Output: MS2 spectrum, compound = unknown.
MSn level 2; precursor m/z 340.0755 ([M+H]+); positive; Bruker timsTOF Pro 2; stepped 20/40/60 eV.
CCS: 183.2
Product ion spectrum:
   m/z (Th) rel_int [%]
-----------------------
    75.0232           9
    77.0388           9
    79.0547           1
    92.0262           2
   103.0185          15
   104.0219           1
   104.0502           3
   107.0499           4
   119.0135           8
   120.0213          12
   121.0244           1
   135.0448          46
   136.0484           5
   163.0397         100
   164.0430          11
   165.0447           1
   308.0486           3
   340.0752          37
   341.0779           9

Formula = C17H13N3O3S
Smiles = COC(=O)c1cccc(C(=O)Nc2nnc(-c3ccccc3)s2)c1
